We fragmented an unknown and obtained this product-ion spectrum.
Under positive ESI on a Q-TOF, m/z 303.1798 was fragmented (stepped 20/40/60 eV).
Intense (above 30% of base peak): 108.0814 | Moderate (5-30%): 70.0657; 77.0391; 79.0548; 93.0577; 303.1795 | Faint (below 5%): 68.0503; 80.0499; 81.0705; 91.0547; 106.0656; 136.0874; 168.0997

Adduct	[M+H]+
Formula	C14H21F3N4
Groups	tertiary amine; trifluoromethyl
Name	1-[(1-cyclobutyl-1H-1,2,3-triazol-4-yl)methyl]-2-(trifluoromethyl)azepane
Smiles	FC(F)(F)C1CCCCCN1Cc1cn(C2CCC2)nn1
